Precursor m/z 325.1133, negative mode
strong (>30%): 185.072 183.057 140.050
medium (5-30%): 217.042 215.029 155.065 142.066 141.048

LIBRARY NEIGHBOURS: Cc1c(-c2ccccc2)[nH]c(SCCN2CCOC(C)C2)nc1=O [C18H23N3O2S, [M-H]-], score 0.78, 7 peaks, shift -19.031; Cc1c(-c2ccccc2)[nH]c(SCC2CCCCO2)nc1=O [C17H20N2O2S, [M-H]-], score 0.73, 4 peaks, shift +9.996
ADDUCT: [M-H]-
NEUTRAL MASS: 326.1201
FORMULA: C17H18N4OS
FRAGMENTS: 215.029 C11H7N2OS-, 185.072 C11H9N2O-, 183.057 C11H7N2O-, 155.065 C7H11N2S-, 141.048 C6H9N2S-
SMILES: Cc1c(-c2ccccc2)[nH]c(SCCCc2cn[nH]c2)nc1=O
INSTRUMENT: Bruker timsTOF Pro 2
COLLISION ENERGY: 60 eV
CCS: 180.7
